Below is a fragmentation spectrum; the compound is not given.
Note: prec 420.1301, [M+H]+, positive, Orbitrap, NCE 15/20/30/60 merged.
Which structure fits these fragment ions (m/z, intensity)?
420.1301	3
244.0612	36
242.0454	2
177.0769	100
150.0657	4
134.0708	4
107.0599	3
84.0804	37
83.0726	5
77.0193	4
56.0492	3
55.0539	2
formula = C16H20F3N5O3S
smiles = Cn1cc(-c2cnc(OC3CCN(S(=O)(=O)CCC(F)(F)F)CC3)nc2)cn1
